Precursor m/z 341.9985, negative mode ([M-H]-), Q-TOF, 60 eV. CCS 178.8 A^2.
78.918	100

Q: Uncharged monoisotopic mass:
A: 343.0055
Q: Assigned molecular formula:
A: C13H14BrNO5
Q: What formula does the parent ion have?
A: C13H13BrNO5-
Q: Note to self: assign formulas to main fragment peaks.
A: 78.918 Br-
Q: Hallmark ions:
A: 78.918 = bromide
Q: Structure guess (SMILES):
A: O=C(O)c1cc(Br)cc(C(=O)NCC2COCCO2)c1
